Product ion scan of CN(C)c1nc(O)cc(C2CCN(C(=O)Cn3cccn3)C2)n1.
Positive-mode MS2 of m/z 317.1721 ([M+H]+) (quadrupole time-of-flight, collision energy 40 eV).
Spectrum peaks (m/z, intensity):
High	81.046 / 122.061 / 178.098 / 180.114 / 192.114 / 209.140
Mid	94.066 / 108.045 / 109.040 / 110.061 / 134.061 / 138.067 / 140.083 / 164.083 / 176.082 / 190.099 / 207.125 / 220.110 / 221.140 / 249.135
